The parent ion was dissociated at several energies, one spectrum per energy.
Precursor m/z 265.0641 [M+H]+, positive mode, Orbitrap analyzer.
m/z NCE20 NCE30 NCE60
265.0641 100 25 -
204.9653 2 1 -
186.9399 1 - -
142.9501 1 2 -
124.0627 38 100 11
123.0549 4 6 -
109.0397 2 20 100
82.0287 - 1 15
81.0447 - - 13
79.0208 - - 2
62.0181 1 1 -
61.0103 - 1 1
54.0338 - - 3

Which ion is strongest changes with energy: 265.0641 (C12H13N2O3S+) at the low end, 109.0397 (C5H5N2O+) at the high end.
{"fragments": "124.0627 C6H8N2O+, 109.0397 C5H5N2O+, 81.0447 C4H5N2+", "formula": "C12H12N2O3S", "smiles": "COc1ccc(NS(=O)(=O)c2ccccc2)cn1", "name": "N-(6-methoxy-3-pyridinyl)benzenesulfonamide"}
